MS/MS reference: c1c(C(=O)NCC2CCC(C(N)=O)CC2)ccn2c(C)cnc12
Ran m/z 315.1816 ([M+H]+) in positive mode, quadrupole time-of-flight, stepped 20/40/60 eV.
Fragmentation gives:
# mass	intensity [%]
315.183	100
270.161	6
176.083	15
159.057	56
133.076	9
132.069	14
131.061	15
104.050	3
